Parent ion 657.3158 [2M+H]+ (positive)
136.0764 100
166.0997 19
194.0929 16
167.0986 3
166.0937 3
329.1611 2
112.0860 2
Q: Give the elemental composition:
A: C17H20N4O3
Q: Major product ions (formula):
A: 194.0929 C9H12N3O2+; 136.0764 C8H10NO+
Q: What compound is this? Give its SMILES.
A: C1(=O)CC(C(=O)Nc2c(C)n[nH]c2C)CN1c1ccc(OC)cc1
Q: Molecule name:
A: N-(3,5-dimethyl-1H-pyrazol-4-yl)-1-(4-methoxyphenyl)-5-oxopyrrolidine-3-carboxamide
Q: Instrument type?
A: Bruker timsTOF Pro 2
Q: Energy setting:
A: 60 eV
Q: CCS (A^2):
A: 255.1
